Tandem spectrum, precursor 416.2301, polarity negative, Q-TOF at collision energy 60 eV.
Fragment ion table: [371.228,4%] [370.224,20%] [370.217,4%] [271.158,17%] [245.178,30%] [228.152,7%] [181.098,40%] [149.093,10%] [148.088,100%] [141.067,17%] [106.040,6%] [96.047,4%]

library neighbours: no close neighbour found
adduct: [M+HCOO]-
neutral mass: 371.2321
candidate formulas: C20H29N5O2 (-0.6 ppm), C17H33ClF3N3 (+1.0 ppm), C15H29F4N5O (+2.9 ppm), C15H35ClFN5S (+9.0 ppm), C17H33N5O2S (-9.7 ppm); 30 CHNOPSFCl formulas within 10 ppm
formula: C20H29N5O2
smiles: Cc1cc(N2CCC(C)(NC(=O)CN3CCCC3=O)CC2)nc(C2CC2)n1
